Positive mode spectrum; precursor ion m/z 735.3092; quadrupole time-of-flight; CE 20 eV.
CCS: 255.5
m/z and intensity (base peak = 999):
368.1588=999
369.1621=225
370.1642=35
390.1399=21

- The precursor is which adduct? [2M+H]+
- Based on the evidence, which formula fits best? C18H20F3N3O2
